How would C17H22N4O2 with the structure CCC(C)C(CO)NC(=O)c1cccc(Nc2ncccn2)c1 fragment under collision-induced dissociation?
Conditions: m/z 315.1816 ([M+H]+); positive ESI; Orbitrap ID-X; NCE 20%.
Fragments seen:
55.054=28
83.085=90
100.112=194
198.066=999
216.077=197
315.182=165
